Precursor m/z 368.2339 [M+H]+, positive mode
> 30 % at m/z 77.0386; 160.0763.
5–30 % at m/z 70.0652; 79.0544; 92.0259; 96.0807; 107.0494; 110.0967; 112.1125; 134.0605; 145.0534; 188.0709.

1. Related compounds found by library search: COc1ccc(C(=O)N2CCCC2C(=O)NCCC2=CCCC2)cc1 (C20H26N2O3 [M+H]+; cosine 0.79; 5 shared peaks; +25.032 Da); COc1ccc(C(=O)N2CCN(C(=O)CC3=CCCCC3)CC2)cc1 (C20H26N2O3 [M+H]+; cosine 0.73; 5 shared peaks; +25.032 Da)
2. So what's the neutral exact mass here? 367.2260
3. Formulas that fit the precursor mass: C22H29N3O2 (+1.8 ppm), C12H27F2N9O2 (+2.8 ppm), C27H29N (-9.2 ppm); 33 CHNOPSFCl formulas within 10 ppm
4. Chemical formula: C22H29N3O2
5. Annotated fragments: 160.0763 C10H10NO+; 107.0494 C7H7O+; 77.0386 C6H5+
6. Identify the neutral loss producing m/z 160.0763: C12H20N2O
7. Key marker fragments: 77.0386 = phenyl
8. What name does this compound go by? 1-cyclopropyl-6-{[3-(4-methoxyphenyl)-1,2-oxazol-5-yl]methyl}-decahydro-1,6-naphthyridine
9. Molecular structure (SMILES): COc1ccc(-c2cc(CN3CCC4C(CCCN4C4CC4)C3)on2)cc1
10. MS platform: Bruker timsTOF Pro 2
11. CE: 60 eV
12. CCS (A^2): 203.7
